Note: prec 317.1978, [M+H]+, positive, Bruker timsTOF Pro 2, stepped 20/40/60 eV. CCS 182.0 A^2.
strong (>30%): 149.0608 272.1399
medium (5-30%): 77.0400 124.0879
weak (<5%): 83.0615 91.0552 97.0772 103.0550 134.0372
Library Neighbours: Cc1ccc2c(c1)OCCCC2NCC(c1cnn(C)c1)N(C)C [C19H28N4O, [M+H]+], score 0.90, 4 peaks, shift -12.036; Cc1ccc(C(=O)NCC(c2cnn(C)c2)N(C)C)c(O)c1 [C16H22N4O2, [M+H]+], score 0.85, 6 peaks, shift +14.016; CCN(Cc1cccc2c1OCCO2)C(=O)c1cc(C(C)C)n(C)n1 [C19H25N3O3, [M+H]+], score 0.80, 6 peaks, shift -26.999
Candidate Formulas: C17H24N4O2 (+1.9 ppm), C15H29N2O3P (-3.3 ppm), C14H28ClF3N2 (+3.8 ppm), C10H21FN10O (+6.8 ppm); 18 CHNOPSFCl formulas within 10 ppm
Formula: C17H24N4O2
Fragments: 272.1399 C15H18N3O2+; 149.0608 C9H9O2+; 124.0879 C6H10N3+; 91.0552 C7H7+; 77.0400 C6H5+
Smiles: CCc1ccc(C(=O)NCC(c2cnn(C)c2)N(C)C)c(O)c1
